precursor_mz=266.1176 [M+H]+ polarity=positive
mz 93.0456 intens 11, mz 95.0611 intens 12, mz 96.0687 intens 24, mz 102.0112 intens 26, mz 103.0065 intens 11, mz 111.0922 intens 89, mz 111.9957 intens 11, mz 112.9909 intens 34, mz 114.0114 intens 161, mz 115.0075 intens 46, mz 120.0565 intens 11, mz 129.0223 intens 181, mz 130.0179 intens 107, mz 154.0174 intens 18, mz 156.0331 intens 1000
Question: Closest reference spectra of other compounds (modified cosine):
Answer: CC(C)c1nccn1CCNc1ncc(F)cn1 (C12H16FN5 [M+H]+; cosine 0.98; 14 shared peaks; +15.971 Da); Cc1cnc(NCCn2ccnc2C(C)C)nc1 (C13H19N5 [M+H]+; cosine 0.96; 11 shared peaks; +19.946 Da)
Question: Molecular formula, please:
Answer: C12H16ClN5
Question: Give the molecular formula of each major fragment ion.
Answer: 156.0331 C6H7ClN3+; 130.0179 C4H5ClN3+; 115.0075 C4H4ClN2+; 112.9909 C4H2ClN2+; 111.0922 C6H11N2+
Question: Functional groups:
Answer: imidazole; pyrimidine; aryl chloride
Question: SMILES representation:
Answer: CC(C)c1nccn1CCNc1ncc(Cl)cn1
Question: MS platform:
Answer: Bruker timsTOF Pro 2
Question: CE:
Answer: 40 eV
Question: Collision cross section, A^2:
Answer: 158.2
